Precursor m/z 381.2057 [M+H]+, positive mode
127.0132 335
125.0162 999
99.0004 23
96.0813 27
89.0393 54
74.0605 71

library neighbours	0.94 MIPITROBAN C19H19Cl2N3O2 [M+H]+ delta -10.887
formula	C19H29ClN4O2
smiles	C1(CNC(=O)N(C)CCC(=O)NC)CCN(Cc2ccccc2Cl)CC1
name	3-{[({1-[(2-chlorophenyl)methyl]piperidin-4-yl}methyl)carbamoyl](methyl)amino}-N-methylpropanamide
instrument	Bruker timsTOF Pro 2
collision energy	60 eV
ccs	188.3
